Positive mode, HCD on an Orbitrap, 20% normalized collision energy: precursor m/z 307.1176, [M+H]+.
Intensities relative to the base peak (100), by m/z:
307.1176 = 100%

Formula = C16H18O6
Np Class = Polyketides / Chromanes / Chromones
Smiles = COc1c2c(cc3oc(CO)cc(=O)c13)OC(C(C)(C)O)C2
Name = Cimifugin
Reported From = Saposhnikovia divaricata, Ostericum grosseserratum, Actaea elata, among others
